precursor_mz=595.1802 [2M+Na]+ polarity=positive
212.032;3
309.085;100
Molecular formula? C15H14N2O4
Parent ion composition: C30H28N4NaO8+
Please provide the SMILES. O=C(O)CN(C(=O)c1coc(-c2ccccc2)n1)C1CC1
MS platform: Bruker timsTOF Pro 2
Collision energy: 20 eV
Collision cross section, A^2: 230.5
